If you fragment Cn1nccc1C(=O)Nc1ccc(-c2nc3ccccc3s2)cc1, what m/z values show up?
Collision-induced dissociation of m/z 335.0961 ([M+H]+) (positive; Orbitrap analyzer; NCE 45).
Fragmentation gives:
> 30 % | 83.060 [C4H7N2+] 228.048 253.043 [C14H9N2OS+] 335.096 [C18H15N4OS+]
5–30 % | 109.040 [C5H5N2O+] 225.048 [C13H9N2S+]
≤ 5 % | 56.049 109.011 226.056 [C13H10N2S+]
